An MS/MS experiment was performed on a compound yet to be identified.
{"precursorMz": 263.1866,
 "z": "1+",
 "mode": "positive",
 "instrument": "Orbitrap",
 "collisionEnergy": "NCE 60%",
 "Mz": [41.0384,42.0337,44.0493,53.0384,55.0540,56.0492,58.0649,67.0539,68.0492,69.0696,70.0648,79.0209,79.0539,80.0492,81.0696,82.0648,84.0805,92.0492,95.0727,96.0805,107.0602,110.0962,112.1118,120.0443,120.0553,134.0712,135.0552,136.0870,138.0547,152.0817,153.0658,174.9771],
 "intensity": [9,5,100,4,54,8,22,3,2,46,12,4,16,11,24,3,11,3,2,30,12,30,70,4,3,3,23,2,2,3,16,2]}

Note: [M+H]+ assumed; M = 263.1866 - 1.0073 = 262.1793 Da.
5 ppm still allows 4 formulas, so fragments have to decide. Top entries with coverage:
C14H22N4O -0.1 ppm, 95%
C14H30S2 +1.6 ppm, 20%
C11H23FN4O2 -4.5 ppm, 81%
C13H26O5 +5.0 ppm, 20%
Final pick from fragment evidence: C14H22N4O, at -0.1 ppm, RDBE 6.
Main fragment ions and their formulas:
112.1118 C7H14N+, loss of C7H9N3O
110.0962 C7H12N+, loss of C7H11N3O
96.0805 C6H10N+, loss of C8H13N3O
81.0696 C6H9+, loss of C8H14N4O
69.0696 C5H9+, loss of C9H14N4O
55.0540 C4H7+, loss of C10H16N4O
44.0493 C2H6N+, loss of C12H17N3O
Cleaved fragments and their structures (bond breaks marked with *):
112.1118 *C1CCN(C)C(C)C1
110.0962 *C1CCN(C)C(C)C1
Formula C14H22N4O - structure CC1CC(NC(=O)c2ccnc(CN)c2)CCN1C.
